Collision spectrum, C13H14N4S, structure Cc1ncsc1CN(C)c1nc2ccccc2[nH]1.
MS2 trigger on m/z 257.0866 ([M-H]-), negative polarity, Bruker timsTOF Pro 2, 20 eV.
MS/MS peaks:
peak_list = [(111.015, 4, "C5H5NS-"), (131.049, 5, "C7H5N3-"), (145.065, 21, "C8H7N3-"), (146.073, 100, "C8H8N3-"), (197.083, 7), (198.104, 3), (223.099, 7), (257.087, 85, "C13H13N4S-")]
CCS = 160.2
